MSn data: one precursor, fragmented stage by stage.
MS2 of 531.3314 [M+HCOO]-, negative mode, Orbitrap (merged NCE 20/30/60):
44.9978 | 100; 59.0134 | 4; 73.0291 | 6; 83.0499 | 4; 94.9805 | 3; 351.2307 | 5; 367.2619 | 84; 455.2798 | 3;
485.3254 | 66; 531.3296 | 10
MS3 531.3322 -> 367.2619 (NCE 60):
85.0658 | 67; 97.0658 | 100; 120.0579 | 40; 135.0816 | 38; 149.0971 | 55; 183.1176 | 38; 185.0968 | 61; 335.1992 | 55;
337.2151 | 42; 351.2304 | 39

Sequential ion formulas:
C31H47O7- -(C6H12O5)-> C25H35O2-
Q: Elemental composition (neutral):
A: C30H46O5
Q: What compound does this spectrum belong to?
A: 11-Anhydro-16-oxoalisol A
Q: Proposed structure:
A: CC(CC(O)C(O)C(C)(C)O)C1=C2C=CC3C4(C)CCC(=O)C(C)(C)C4CCC3(C)C2(C)CC1=O
